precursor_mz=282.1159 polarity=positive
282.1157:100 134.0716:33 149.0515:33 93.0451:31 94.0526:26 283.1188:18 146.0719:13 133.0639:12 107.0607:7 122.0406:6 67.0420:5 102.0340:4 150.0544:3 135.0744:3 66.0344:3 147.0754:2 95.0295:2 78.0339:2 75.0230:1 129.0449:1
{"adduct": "[M+H]+", "formula": "C15H12FN5", "groups": "aniline nitrogen; nitrile; benzene ring; pyridine; aryl fluoride", "smiles": "N#Cc1c(F)cccc1NCCc1nnc2ccccn12", "instrument": "Bruker timsTOF Pro 2", "collision_energy": "20/40/60 eV combined", "ccs": "158.8"}
